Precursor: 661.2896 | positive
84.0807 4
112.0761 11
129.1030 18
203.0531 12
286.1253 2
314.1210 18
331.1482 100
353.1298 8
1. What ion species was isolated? [2M+H]+
2. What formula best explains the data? C18H22N2O2S
3. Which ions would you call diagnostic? 84.0807 = tetrahydropyridinium (piperidine type)
4. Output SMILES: NC(=O)C1CCCN(C(=O)CCCc2csc3ccccc23)C1
5. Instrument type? Bruker timsTOF Pro 2
6. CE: stepped 20/40/60 eV
7. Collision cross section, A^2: 242.7
